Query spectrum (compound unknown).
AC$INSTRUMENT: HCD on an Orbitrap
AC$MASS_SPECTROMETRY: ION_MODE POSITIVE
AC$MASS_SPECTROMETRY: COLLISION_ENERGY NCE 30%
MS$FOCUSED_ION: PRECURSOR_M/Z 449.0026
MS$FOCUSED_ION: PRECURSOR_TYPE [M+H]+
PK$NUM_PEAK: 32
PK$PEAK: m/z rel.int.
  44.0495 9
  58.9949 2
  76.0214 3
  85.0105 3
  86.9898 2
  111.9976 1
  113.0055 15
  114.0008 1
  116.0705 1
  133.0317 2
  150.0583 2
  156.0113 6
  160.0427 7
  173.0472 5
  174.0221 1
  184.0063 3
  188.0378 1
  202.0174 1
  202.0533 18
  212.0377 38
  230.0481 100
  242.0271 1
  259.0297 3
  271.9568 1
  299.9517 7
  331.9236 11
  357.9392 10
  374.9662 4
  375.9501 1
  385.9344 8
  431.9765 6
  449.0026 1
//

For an [M+H]+ ion, the uncharged species has mass 449.0026 - 1.0073 = 447.9953 Da.
The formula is C15H17IN2O4S (-0.1 ppm, RDBE 8).
Product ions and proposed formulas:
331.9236 C10H7INO2S+, loss of C5H11NO2
230.0481 C9H12NO4S+, loss of C6H6IN
212.0377 C9H10NO3S+, loss of C6H8INO
202.0533 C8H12NO3S+, loss of C7H6INO
113.0055 C5H5OS+, loss of C10H13IN2O3
Explained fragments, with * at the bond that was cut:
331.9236 *SC1CC(=O)N(c2ccc(I)cc2)C1=O
These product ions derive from c1cc(N2C(=O)CC(SCC(N)C(=O)OCC)C2=O)ccc1I, molecular formula C15H17IN2O4S.
